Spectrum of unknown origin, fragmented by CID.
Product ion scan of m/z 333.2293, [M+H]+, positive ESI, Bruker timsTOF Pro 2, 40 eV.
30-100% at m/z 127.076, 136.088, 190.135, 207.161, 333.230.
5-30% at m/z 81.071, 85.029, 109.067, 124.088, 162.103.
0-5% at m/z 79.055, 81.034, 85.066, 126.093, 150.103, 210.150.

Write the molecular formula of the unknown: C18H28N4O2
Proposed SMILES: CCc1cc(N2CCC(NC(=O)CCC3CCCO3)CC2)ncn1
Known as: N-[1-(6-ethylpyrimidin-4-yl)piperidin-4-yl]-3-(oxolan-2-yl)propanamide
